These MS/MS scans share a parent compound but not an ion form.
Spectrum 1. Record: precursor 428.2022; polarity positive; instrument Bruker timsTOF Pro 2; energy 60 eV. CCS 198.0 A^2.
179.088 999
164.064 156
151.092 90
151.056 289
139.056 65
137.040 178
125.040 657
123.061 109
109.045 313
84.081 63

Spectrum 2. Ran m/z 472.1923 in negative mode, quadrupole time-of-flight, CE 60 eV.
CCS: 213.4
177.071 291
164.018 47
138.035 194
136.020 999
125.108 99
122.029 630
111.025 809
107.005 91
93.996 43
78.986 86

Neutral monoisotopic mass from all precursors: 427.1949 from 428.2022 as [M+H]+, 427.1941 from 472.1923 as [M+HCOO]-.
Formula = C20H30FN3O4S
Fragments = from the [M+HCOO]- precursor, 136.020 C7H3FNO-; 125.108 C7H13N2-; 122.029 C3H8NO2S-; 111.025 C6H4FO-; 78.986 CH3O2S-
Smiles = CCN(C1CCN(C(=O)NC2CC(C)(C)Oc3cc(F)ccc32)CC1)S(C)(=O)=O
